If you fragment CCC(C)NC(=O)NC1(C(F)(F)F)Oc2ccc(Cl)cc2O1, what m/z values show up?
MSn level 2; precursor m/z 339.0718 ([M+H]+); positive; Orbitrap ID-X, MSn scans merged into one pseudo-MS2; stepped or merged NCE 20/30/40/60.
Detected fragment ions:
pk 48.9839 7
pk 57.0697 3
pk 63.0228 8
pk 72.9838 62
pk 98.9995 100
pk 108.0438 2
pk 110.0361 2
pk 126.9943 57
pk 143.0131 4
pk 145.0048 25
pk 173.9794 3
pk 240.0033 100
